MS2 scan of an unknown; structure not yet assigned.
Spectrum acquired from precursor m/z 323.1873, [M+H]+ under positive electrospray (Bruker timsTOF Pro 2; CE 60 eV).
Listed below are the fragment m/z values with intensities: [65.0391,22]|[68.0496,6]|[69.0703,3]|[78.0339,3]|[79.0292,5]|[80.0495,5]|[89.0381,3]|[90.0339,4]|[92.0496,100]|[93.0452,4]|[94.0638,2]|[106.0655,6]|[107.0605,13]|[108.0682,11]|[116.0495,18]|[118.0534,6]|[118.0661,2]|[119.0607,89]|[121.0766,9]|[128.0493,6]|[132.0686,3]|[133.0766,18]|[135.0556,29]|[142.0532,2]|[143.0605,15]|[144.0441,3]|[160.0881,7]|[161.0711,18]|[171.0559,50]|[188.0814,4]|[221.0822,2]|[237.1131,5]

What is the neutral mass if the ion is [M+H]+? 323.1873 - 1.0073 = 322.1800 Da.
10 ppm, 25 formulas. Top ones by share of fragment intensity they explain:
C16H23FN4O2 -1.5 ppm, 88%
C19H22N4O +2.1 ppm, 99%
C17H27N2O2P -3.1 ppm, 87%
C16H26N4OS -8.4 ppm, 88%
Result: C19H22N4O explains the most MS/MS signal at +2.1 ppm, RDBE 11.
Which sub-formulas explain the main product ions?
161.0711 C9H9N2O+, loss of C10H14N2
135.0556 C7H7N2O+, loss of C12H16N2
133.0766 C8H9N2+, loss of C11H14N2O
119.0607 C7H7N2+, loss of C12H16N2O
116.0495 C8H6N+, loss of C11H17N3O
92.0496 C6H6N+, loss of C13H17N3O
65.0391 C5H5+, loss of C14H18N4O
Result: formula C19H22N4O, SMILES O=C(Nc1cccc(NC2CCCC2)c1)c1ccnc(C2CC2)n1
